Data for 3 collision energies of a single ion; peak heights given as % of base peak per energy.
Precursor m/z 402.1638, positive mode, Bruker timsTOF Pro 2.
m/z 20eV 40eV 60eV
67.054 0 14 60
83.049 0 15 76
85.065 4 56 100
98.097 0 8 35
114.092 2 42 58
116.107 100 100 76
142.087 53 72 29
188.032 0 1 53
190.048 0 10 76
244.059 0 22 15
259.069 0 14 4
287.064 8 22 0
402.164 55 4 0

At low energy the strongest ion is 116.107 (C6H14NO+), but at high energy 85.065 (C5H9O+) outgrows it.
Adduct: [M+H]+
Fragments: 287.064 C12H10F3N2O3+, 259.069 C11H10F3N2O2+, 244.059 C11H9F3NO2+, 190.048 C8H7F3NO+, 188.032 C8H5F3NO+, 142.087 C7H12NO2+, 116.107 C6H14NO+, 114.092 C6H12NO+
Formula: C18H22F3N3O4
Smiles: CN(C(=O)NC1CCN(c2cccc(OC(F)(F)F)c2)C1=O)C1CCCOC1
